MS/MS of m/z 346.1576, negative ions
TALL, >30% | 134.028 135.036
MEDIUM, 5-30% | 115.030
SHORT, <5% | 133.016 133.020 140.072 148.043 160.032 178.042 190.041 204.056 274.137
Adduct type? [M-H]-. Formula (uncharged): C18H22FN3O3. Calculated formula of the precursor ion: C18H21FN3O3-. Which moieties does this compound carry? ester, amide, benzene ring, pyrrolidine, imidazole, aryl fluoride. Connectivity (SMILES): CCOC(=O)C1(C(C)C)CCN(C(=O)c2cc(F)cc3[nH]cnc23)C1. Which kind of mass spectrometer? Bruker timsTOF Pro 2. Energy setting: 60 eV. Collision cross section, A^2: 194.6.
